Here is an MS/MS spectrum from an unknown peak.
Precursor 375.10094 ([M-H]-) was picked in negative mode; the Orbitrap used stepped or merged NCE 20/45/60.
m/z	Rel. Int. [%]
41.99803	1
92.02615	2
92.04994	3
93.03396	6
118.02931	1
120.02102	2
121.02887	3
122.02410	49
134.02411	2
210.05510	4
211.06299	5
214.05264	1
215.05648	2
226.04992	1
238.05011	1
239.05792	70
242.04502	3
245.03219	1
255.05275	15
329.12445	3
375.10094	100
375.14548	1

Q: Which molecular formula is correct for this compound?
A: C18H20N2O5S
Q: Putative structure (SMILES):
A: CCN(CC)S(=O)(=O)c1ccc(NC(=O)c2ccc3c(c2)OCO3)cc1
